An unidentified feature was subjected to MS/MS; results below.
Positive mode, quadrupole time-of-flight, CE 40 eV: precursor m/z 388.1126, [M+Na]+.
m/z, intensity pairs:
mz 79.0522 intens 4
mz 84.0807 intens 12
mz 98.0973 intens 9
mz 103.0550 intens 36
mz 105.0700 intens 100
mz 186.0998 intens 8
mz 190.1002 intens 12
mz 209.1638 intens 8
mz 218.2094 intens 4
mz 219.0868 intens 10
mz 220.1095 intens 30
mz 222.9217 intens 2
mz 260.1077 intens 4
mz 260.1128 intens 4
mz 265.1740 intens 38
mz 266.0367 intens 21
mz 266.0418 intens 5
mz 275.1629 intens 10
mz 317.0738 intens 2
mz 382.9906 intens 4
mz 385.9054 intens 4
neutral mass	365.1232
precursor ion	C17H23N3NaO2S2+
fragments	266.0418 C11H12N3OS2+; 105.0700 C8H9+; 103.0550 C8H7+
formula	C17H23N3O2S2
rdbe	8
groups	aniline nitrogen, sulfonamide, benzene ring
smiles	Cc1ccccc1CS(=O)(=O)Nc1nnc(CC2CCCCC2)s1
